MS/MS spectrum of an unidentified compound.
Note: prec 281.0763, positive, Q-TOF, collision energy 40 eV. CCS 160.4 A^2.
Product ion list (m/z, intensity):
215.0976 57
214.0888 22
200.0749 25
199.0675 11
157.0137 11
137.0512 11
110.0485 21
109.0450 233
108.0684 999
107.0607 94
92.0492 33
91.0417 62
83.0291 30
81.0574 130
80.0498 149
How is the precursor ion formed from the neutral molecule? [M+H]+. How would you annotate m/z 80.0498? C5H6N+. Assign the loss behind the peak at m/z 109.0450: C6H8N2O2S. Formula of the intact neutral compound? C13H13FN2O2S. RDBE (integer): 8. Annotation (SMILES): c1(S(=O)(=O)Nc2ncccc2C)ccc(F)c(C)c1.
